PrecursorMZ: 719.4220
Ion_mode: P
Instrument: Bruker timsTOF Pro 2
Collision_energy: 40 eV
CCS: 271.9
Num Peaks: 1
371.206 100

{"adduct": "[2M+Na]+", "neutral_mass": "348.2161", "formula": "C18H28N4O3", "fragments": "371.206 C18H28N4NaO3+"}
